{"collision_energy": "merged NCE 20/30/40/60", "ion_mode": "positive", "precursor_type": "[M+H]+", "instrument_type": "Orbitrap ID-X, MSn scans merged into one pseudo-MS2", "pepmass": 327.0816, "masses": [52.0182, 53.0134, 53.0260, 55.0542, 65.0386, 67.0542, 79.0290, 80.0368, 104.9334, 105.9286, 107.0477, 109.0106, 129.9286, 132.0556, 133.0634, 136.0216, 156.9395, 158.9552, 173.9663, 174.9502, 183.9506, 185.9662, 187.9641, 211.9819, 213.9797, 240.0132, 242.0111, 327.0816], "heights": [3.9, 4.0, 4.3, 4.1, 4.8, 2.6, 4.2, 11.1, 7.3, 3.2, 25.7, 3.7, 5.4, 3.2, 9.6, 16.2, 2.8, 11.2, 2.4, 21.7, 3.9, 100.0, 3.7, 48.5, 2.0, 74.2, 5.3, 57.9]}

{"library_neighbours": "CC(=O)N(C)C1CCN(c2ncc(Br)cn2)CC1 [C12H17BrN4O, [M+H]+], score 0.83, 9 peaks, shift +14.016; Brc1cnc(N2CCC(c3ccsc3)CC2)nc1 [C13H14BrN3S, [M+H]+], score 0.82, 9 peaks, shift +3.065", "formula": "C13H19BrN4O", "fragments": "240.0132 C9H11BrN3+; 211.9819 C7H7BrN3+; 185.9662 C5H5BrN3+; 158.9552 C4H4BrN2+; 107.0477 C5H5N3+", "rdbe": "6", "groups": "alcohol; tertiary amine; piperidine; pyrrolidine; pyrimidine; aryl bromide", "smiles": "OC1CCN(C2CCN(c3ncc(Br)cn3)CC2)C1"}
